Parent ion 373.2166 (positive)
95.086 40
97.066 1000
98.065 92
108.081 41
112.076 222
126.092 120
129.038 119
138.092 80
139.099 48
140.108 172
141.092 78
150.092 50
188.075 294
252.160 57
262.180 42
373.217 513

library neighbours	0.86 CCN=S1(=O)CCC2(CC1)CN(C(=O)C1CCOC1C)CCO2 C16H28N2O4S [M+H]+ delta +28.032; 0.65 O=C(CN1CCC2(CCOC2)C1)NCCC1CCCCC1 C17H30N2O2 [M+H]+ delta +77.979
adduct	[M+H]+
neutral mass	372.2083
formula	C18H32N2O4S
fragments	188.075 C8H14NO2S+; 140.108 C8H14NO+; 126.092 C7H12NO+; 112.076 C6H10NO+; 97.066 C6H9O+
smiles	CCN=S1(=O)CCC2(CC1)CN(C(=O)C1C(C)OC(C)C1C)CCO2
instrument	Bruker timsTOF Pro 2
collision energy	40 eV
ccs	192.4
